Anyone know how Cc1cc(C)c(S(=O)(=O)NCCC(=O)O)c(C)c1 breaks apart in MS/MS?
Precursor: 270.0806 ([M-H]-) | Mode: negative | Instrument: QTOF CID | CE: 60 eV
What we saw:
63.963,"3" O2S-
77.965,"17" NO2S-
78.973,"100" HNO2S-
79.982,"3" H2NO2S-
135.082,"5"
198.060,"6" C9H12NO2S-
